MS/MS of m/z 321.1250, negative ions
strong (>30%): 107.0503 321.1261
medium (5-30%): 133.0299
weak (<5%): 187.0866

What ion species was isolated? [M-H]-. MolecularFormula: C19H18N2O3. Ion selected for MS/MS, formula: C19H17N2O3-. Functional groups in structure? amide; phenol; benzene ring. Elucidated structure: Cc1coc(-c2ccc(C)c(NC(=O)Cc3cccc(O)c3)c2)n1. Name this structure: 2-(3-hydroxyphenyl)-N-[2-methyl-5-(4-methyl-1,3-oxazol-2-yl)phenyl]acetamide. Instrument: Bruker timsTOF Pro 2. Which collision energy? 20 eV. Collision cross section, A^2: 186.2.
